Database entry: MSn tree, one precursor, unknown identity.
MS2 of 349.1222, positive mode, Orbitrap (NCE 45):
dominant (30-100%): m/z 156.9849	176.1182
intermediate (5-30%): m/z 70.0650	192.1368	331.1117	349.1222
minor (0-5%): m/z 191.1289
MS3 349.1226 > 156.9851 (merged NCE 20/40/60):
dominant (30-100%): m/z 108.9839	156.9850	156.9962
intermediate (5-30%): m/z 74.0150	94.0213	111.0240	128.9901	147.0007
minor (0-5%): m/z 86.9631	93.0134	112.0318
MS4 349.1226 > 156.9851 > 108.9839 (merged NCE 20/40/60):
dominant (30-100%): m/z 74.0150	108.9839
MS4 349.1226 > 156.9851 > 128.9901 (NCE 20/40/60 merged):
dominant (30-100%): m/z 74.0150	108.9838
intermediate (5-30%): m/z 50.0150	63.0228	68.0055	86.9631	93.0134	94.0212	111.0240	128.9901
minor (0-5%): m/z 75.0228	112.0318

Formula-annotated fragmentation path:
C17H19ClFN4O+ -(C10H16N4)-> C7H3ClFO+ -(CHFO)-> C6H2Cl+
C17H19ClFN4O+ -(C10H16N4)-> C7H3ClFO+ -(CO)-> C6H3ClF+
1. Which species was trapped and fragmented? [M+H]+
2. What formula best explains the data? C17H18ClFN4O
3. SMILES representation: Cc1cc(CNC(=O)c2ccc(F)cc2Cl)nc(N2CCCC2)n1
